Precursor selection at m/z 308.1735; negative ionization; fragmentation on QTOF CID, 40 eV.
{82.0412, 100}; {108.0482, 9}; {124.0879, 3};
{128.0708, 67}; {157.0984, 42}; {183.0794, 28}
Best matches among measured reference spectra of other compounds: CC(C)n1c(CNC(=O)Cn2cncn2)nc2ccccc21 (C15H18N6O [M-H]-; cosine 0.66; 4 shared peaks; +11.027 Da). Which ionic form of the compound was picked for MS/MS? [M-H]-. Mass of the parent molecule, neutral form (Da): 309.1801. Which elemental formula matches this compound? C14H23N5O3. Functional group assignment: amide, urea, pyrazole. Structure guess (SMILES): CCCn1nccc1NC(=O)NCC1(C(N)=O)CCOCC1.
